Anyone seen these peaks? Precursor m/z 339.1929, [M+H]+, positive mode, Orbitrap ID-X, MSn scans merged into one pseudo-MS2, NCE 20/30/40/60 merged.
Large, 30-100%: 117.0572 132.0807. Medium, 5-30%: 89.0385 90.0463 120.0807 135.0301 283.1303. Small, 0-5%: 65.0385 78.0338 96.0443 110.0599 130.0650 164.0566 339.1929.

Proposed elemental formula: C18H22N6O. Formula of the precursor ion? C18H23N6O+. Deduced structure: CC(C)(C)n1ncc2c(=O)[nH]c(N3CCC(c4ccccn4)C3)nc21.
